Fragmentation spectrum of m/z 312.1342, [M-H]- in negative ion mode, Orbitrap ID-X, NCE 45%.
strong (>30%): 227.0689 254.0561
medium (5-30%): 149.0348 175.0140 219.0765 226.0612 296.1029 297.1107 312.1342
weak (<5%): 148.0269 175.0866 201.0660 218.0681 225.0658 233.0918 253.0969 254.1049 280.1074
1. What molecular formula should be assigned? C17H19N3O3
2. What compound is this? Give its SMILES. COc1cc(NC(=O)c2cccnc2)ccc1NC(=O)C(C)C
